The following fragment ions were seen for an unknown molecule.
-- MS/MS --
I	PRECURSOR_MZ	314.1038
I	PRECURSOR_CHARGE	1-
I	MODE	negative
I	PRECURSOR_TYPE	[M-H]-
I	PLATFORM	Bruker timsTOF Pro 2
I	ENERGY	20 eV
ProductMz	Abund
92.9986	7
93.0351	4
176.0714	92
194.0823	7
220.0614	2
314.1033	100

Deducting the [M-H]- adduct from the precursor gives 314.1038 + 1.0073 = 315.1111 Da.
How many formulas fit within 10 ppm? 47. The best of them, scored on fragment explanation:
C10H17N7O3S -0.9 ppm, 100%
C17H17NO5 +1.3 ppm, 100%
C14H18FNO6 -2.3 ppm, 100%
Result: C17H17NO5 (+1.3 ppm, RDBE 10). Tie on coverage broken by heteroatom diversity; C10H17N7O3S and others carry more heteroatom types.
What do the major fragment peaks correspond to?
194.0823 C10H12NO3-, loss of C7H4O2
176.0714 C10H10NO2-, loss of C7H6O3
93.0351 C6H5O-, loss of C11H11NO4
92.9986 C5HO2-, loss of C12H15NO3
For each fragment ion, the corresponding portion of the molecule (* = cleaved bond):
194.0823 *Oc1ccc(C(=O)N2CCCCC2*)o1
176.0714 *c1ccc(C(=O)N2CCCCC2*)o1
93.0351 *Oc1ccccc1
92.9986 *C(=O)c1ccc(*)o1
Match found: C17H17NO5 / O=C(O)C1CCCCN1C(=O)c1ccc(Oc2ccccc2)o1
